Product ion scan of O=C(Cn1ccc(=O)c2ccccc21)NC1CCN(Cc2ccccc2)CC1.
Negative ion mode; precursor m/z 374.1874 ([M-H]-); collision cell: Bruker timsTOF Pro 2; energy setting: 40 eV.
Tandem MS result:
+++ [30-100%]	158.0614 [C10H8NO-]
++ [5-30%]	102.0349 [C7H4N-] 128.0511 [C9H6N-] 144.0466 [C9H6NO-] 157.0519
+ [0-5%]	130.0675 [C9H8N-]
